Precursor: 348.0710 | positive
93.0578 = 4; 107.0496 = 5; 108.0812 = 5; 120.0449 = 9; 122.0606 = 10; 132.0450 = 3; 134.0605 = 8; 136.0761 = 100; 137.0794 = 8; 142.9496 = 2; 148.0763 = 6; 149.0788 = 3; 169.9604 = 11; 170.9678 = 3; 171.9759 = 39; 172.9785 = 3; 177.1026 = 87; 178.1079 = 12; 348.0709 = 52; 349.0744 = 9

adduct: [M+H]+
neutral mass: 347.0633
formula: C16H18BrN3O
rdbe: 9
smiles: C1CN(Cc2cncc(Br)c2)CCN1c1ccccc1O
instrument: Bruker timsTOF Pro 2
collision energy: 20/40/60 eV combined
ccs: 179.8
